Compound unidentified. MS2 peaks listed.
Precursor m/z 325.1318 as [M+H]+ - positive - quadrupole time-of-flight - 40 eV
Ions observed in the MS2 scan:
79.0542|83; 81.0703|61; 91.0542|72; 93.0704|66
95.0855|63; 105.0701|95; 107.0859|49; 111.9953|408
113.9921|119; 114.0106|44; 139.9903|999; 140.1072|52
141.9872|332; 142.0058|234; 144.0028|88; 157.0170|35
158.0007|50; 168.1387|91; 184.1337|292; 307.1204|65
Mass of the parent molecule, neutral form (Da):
324.1241
Which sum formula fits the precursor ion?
C16H22ClN2O3+
Main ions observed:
184.1337 C10H18NO2+; 139.9903 C6H3ClNO+; 111.9953 C5H3ClN+
Determine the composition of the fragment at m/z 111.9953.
C5H3ClN+
What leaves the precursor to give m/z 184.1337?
C6H4ClNO
Formula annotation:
C16H21ClN2O3
What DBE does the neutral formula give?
7
Groups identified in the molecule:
amide, alcohol, pyridine, piperidine, aryl chloride
Identify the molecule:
[2-(5-chloropyridine-3-carbonyl)-9-oxa-2-azaspiro[5.5]undecan-3-yl]methanol
Enter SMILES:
O=C(c1cncc(Cl)c1)N1CC2(CCOCC2)CCC1CO
